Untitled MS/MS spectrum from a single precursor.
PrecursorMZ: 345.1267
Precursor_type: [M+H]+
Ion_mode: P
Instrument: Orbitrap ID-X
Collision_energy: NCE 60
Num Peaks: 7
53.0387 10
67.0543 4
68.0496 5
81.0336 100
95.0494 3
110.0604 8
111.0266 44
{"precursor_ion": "C18H21N2O3S+", "fragments": "111.0266 C6H7S+; 110.0604 C6H8NO+; 81.0336 C5H5O+; 68.0496 C4H6N+; 53.0387 C4H5+", "formula": "C18H20N2O3S", "rdbe": "10", "groups": "amide; furan; thiophene", "smiles": "Cc1noc(C)c1CC(=O)N(CCc1cccs1)Cc1ccoc1"}
